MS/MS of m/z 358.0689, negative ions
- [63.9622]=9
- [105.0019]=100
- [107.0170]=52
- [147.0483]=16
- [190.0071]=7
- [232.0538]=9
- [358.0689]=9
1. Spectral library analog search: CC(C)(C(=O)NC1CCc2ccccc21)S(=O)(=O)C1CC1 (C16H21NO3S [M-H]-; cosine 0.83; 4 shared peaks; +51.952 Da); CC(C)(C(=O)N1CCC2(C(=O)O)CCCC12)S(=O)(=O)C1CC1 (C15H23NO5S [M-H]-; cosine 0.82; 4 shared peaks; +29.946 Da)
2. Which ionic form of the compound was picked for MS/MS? [M-H]-
3. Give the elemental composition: C16H19ClFNO3S
4. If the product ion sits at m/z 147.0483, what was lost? C10H7ClFNO
5. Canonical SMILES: CC(C)(C(=O)NC1CC1c1c(F)cccc1Cl)S(=O)(=O)C1CC1
6. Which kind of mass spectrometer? Bruker timsTOF Pro 2
7. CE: stepped 20/40/60 eV
8. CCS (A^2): 180.8
